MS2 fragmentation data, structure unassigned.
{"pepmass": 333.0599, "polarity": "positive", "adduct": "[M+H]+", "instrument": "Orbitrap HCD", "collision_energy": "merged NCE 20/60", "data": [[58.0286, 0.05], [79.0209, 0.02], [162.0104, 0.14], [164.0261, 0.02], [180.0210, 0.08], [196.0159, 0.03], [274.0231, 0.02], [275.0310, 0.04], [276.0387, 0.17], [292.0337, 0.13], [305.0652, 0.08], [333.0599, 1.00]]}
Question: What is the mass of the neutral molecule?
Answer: 332.0528
Question: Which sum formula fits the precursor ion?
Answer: C17H12ClF2N2O+
Question: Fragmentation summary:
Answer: 305.0652 C16H12ClF2N2+, 276.0387 C15H9ClF2N+, 162.0104 C9H5ClN+
Question: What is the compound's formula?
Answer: C17H11ClF2N2O
Question: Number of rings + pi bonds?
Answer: 12
Question: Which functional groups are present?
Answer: amide, benzene ring, pyridine, aryl fluoride, aryl chloride
Question: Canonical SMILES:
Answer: CNC(=O)c1cc(-c2c(F)cccc2F)nc2ccc(Cl)cc12
